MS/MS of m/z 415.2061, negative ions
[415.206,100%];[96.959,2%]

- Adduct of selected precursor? [M-H]-
- Exact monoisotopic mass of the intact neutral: 416.2134
- Neutral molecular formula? C23H32N2O3S
- MS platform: Orbitrap ID-X
- Which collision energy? NCE 20%
